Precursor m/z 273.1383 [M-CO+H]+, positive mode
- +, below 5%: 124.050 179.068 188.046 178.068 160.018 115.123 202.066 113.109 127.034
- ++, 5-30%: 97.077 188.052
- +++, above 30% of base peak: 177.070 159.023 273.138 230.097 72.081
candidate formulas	C12H20N4O3S (+1.1 ppm), C11H24O7S (+5.5 ppm), C19H21ClO (-7.2 ppm); 36 CHNOPSFCl formulas within 10 ppm
formula	C12H20N4O3S
smiles	CCC1C(=O)NCCCN1S(=O)(=O)c1c(C)n[nH]c1C
name	(3R)-4-[(3,5-dimethyl-1H-pyrazol-4-yl)sulfonyl]-3-ethyl-1,4-diazepan-2-one
instrument	Bruker timsTOF Pro 2
collision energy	20 eV
ccs	162.8
